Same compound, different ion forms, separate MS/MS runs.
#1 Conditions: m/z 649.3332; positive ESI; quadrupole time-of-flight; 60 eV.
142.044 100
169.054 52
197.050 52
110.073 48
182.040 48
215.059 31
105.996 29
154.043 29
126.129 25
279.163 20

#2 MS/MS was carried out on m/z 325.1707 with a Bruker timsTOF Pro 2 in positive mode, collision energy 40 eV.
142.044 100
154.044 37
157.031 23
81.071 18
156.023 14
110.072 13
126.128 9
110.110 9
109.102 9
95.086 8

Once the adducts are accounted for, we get 324.1630 from 649.3332 as [2M+H]+, 324.1634 from 325.1707 as [M+H]+.
{"formula": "C15H24N4O2S", "fragments": "from the [M+H]+ precursor, 157.031 C7H9O2S+; 156.023 C5H6N3OS+; 154.044 C6H8N3S+; 142.044 C5H8N3S+; 81.071 C6H9+", "smiles": "CC1CCCC(NC(=O)C[S+]([O-])c2n[nH]c(C3CC3)n2)C1C"}
